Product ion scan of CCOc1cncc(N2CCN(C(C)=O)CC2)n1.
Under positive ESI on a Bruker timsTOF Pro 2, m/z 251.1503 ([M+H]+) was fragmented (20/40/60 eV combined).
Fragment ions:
over 30%: 138.067 [C6H8N3O+] / 181.109 [C8H13N4O+] / 209.141 [C10H17N4O+] / 251.151 [C12H19N4O2+] | 5 to 30%: 83.060 [C4H7N2+] / 93.045 [C5H5N2+] / 110.072 [C5H8N3+] / 112.076 [C6H10NO+] / 164.083 [C8H10N3O+] / 166.098 [C8H12N3O+] / 223.119 [C10H15N4O2+] | up to 5%: 70.065 [C4H8N+] / 109.077 [C6H9N2+] / 136.088 [C7H10N3+] / 153.115 [C7H13N4+] / 208.108 [C10H14N3O2+]
CCS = 162.0
